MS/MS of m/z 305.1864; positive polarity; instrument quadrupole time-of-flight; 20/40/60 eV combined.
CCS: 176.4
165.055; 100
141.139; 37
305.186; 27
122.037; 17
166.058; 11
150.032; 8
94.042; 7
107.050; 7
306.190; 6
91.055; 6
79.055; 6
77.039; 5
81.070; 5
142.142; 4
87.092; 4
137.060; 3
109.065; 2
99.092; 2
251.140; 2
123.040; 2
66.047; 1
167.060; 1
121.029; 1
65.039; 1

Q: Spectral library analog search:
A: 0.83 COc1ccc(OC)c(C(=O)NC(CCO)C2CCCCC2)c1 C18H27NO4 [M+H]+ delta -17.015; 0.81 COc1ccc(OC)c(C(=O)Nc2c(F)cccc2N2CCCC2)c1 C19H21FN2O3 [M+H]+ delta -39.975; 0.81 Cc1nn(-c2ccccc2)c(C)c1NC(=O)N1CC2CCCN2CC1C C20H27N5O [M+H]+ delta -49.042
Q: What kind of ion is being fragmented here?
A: [M+H]+
Q: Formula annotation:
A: C17H24N2O3
Q: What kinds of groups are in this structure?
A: amide; phenol; methoxy; tertiary amine; benzene ring; piperazine
Q: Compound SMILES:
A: COc1cc(C)cc(C(=O)N2CCN(CC3CC3)CC2)c1O
